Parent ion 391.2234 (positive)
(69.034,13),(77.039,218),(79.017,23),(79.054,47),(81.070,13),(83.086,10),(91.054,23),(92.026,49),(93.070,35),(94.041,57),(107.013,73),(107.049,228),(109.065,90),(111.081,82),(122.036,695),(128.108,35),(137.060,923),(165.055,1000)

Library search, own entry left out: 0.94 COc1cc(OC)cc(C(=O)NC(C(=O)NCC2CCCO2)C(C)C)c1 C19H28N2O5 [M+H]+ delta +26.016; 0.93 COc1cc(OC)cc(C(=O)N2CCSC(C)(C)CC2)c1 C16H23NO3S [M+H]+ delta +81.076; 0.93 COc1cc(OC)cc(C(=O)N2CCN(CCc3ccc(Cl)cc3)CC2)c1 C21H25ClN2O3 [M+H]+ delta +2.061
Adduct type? [M+H]+
Determine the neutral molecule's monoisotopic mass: 390.2155
Formula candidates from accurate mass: C18H31FN2O6 (-1.3 ppm), C21H30N2O5 (+1.7 ppm), C24H35ClS (+3.4 ppm), C14H33ClF2N6S (+4.4 ppm); 64 CHNOPSFCl formulas within 10 ppm
Empirical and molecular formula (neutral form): C21H30N2O5
Precursor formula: C21H31N2O5+
Which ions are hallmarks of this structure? 77.039 = phenyl
Propose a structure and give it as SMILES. COc1cc(OC)cc(C(=O)NC(C(=O)NC2CC3OCCCC23)C(C)C)c1
Instrument: Bruker timsTOF Pro 2
Energy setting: 60 eV
Collision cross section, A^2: 201.4
